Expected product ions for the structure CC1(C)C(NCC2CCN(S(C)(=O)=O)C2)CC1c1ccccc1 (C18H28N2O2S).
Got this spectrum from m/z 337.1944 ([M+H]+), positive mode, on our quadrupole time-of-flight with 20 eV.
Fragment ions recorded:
117.071 / 33 [C9H9+]; 159.117 / 100 [C12H15+]; 162.060 / 2 [C6H12NO2S+]; 179.085 / 28; 337.195 / 73 [C18H29N2O2S+]
